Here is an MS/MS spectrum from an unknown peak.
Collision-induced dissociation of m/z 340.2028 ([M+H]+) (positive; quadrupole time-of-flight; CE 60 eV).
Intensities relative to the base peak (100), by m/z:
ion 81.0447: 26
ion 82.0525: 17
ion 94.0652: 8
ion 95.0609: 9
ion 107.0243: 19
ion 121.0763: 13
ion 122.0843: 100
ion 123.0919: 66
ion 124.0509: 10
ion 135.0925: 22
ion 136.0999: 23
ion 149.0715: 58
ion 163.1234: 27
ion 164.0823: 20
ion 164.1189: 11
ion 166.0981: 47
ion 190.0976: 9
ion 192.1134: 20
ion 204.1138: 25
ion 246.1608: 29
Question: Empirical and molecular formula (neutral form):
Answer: C20H25N3O2
Question: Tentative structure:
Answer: O=C(NC1CCC(Oc2ccccc2)CC1)c1cnc2n1CCCC2
